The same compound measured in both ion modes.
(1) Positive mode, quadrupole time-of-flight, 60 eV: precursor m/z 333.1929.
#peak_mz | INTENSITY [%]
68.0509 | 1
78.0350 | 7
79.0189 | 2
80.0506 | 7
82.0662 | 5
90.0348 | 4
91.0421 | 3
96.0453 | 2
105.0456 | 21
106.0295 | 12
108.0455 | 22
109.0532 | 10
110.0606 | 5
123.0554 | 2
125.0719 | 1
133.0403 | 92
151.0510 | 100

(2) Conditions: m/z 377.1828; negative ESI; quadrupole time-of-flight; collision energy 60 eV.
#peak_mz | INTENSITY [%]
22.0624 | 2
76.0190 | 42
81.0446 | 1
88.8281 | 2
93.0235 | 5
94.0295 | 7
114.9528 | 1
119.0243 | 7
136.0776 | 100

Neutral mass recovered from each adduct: 332.1856 from 333.1929 as [M+H]+, 332.1846 from 377.1828 as [M+HCOO]-.
Which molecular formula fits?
C17H24N4O3
Assign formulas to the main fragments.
from the [M+HCOO]- precursor, 136.0776 C8H10NO-; 119.0243 C6H3N2O-; 94.0295 C5H4NO-; 76.0190 C5H2N-
Identify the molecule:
3-[(3,5-dimethyl-1,2-oxazol-4-yl)methyl]-3-methyl-1-[(6-propoxypyridin-3-yl)methyl]urea
Structure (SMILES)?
c1(CN(C)C(=O)NCc2ccc(OCCC)nc2)c(C)noc1C
